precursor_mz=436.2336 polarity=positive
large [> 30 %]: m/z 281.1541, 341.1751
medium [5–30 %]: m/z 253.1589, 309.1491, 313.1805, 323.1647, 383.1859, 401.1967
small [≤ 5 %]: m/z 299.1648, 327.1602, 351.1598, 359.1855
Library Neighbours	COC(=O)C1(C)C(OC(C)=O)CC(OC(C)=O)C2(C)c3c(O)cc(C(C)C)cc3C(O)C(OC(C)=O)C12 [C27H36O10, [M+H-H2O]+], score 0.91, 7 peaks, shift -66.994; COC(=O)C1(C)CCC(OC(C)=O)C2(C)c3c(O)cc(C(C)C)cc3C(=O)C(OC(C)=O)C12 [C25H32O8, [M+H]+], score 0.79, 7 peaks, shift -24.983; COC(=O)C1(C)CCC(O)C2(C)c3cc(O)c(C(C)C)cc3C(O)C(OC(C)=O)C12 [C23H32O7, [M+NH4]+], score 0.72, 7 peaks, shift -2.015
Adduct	[M+NH4]+
Formula	C23H30O7
Fragments	341.1751 C21H25O4+; 323.1647 C21H23O3+; 281.1541 C19H21O2+
Class	Prenol lipids / Diterpenoids
Smiles	COC(=O)C1(C)CCC(=O)C2(C)c3c(O)cc(C(C)C)cc3C(O)C(OC(C)=O)C12
Instrument	Orbitrap ID-X
Collision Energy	NCE 20%
